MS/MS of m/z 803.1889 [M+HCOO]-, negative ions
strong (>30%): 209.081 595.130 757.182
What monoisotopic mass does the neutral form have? 758.1906. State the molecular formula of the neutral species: C32H38O21. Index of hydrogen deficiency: 14. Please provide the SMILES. O=c1c(OC2OC(CO)C(O)C(OC3OC(CO)C(O)C(O)C3OC3OCC(O)C(O)C3O)C2O)c(-c2ccc(O)c(O)c2)oc2cc(O)cc(O)c12. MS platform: Orbitrap ID-X. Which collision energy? 20% (normalized).
